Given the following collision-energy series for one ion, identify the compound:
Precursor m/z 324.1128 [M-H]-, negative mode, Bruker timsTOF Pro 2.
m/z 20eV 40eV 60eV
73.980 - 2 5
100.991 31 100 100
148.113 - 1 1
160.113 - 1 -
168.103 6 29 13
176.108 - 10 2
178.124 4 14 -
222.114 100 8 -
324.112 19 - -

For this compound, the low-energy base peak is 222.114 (C12H16NO3-) and the high-energy base peak is 100.991 (C3H2ClN2-).
For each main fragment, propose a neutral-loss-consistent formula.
222.114 C12H16NO3-, 178.124 C11H16NO-, 168.103 C9H14NO2-, 100.991 C3H2ClN2-
Assigned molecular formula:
C15H20ClN3O3
Connectivity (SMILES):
O=C(O)C1CC2CCCCC2N1C(=O)CCn1cc(Cl)cn1
